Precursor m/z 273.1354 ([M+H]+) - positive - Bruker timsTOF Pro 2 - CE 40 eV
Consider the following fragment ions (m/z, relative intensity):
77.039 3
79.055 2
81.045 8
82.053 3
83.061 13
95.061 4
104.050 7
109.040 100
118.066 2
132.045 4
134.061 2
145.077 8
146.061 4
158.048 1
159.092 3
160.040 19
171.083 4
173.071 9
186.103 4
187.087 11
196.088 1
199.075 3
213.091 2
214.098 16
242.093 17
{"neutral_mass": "272.1273", "precursor_ion": "C14H17N4O2+", "fragments": "242.093 C13H12N3O2+, 214.098 C12H12N3O+, 160.040 C9H6NO2+, 109.040 C5H5N2O+, 83.061 C4H7N2+", "neutral_losses": "CH5N (methylamine) to 242.093", "formula": "C14H16N4O2", "rdbe": "9", "groups": "amide, benzene ring, imidazole", "smiles": "CNC(=O)c1ccc(C)c(NC(=O)c2cncn2C)c1", "name": "1-methyl-N-[2-methyl-5-(methylcarbamoyl)phenyl]-1H-imidazole-5-carboxamide"}
